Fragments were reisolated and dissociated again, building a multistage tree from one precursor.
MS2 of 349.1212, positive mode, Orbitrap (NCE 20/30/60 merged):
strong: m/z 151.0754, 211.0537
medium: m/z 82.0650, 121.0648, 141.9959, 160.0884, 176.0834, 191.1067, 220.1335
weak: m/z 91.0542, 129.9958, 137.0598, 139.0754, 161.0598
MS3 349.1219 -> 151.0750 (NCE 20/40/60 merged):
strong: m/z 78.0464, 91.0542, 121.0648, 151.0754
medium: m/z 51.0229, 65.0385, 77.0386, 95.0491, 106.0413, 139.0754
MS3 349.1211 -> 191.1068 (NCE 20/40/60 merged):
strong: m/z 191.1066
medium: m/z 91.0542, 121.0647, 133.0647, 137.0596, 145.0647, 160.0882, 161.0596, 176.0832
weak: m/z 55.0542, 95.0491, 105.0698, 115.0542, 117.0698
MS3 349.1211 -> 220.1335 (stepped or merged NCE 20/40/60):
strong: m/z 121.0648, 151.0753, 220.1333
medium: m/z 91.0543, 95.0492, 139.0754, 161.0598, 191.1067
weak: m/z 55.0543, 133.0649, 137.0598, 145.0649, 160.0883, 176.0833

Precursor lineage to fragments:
C17H21N2O4S+ -(C8H10N2O2S)-> C9H11O2+
C17H21N2O4S+ -(C5H6N2O2S)-> C12H15O2+
C17H21N2O4S+ -(C4H3NO2S)-> C13H18NO2+
Which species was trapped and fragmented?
[M+H]+
State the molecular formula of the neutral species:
C17H20N2O4S
Identify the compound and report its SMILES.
COc1ccc(C2CCCN2Cc2nc(C(=O)O)cs2)c(OC)c1
State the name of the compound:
2-{[2-(2,4-dimethoxyphenyl)pyrrolidin-1-yl]methyl}-1,3-thiazole-4-carboxylic acid
